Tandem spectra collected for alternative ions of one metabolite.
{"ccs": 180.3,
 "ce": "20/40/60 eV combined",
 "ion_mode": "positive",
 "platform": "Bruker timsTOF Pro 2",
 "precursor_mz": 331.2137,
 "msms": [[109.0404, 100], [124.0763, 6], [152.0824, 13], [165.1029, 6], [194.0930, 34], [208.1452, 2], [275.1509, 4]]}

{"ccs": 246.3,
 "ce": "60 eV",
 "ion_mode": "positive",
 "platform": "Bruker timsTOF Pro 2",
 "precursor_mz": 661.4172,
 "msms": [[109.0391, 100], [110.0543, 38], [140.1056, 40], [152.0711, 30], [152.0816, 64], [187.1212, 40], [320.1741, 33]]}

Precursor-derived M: 330.2064 from 331.2137 as [M+H]+, 330.2050 from 661.4172 as [2M+H]+.
- Formula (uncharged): C18H26N4O2
- Which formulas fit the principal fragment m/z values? from the [2M+H]+ precursor, 152.0816 C7H10N3O+, 140.1056 C8H14NO+, 109.0391 C5H5N2O+
- Translate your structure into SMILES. Cc1c(C(=O)N2CCOCC2c2cccn2C)cnn1C(C)(C)C
